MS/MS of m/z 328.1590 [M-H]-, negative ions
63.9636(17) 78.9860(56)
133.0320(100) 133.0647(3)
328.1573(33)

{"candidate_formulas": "C16H27NO4S (+0.6 ppm), C19H24ClN3 (+1.2 ppm), C9H22ClF2N9 (+2.4 ppm), C12H27NO9 (-7.0 ppm), C16H24FNO5 (+7.4 ppm); 33 CHNOPSFCl formulas within 10 ppm", "formula": "C16H27NO4S", "fragments": "133.0647 C9H9O-, 133.0320 C5H9O2S-, 78.9860 CH3O2S-, 63.9636 O2S-", "smiles": "CS(=O)(=O)C1(C(=O)NCC2CCC3(CCCCC3)O2)CCC1", "instrument": "Bruker timsTOF Pro 2", "collision_energy": "stepped 20/40/60 eV", "ccs": "183.0"}
